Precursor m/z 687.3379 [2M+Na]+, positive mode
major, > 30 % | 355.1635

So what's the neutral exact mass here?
332.1736
MolecularFormula:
C18H24N2O4
Deduce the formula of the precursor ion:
C36H48N4NaO8+
Which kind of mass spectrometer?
Bruker timsTOF Pro 2
Which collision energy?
40 eV
CCS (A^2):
254.8
